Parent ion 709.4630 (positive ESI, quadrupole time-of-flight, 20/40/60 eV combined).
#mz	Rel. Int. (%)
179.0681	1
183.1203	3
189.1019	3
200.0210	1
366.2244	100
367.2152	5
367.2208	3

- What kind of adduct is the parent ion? [2M+Na]+
- Elemental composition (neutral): C19H29N5O
- 2D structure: Cc1noc(C)c1CNCC1CCCN(C2CC2)C1c1ccnn1C
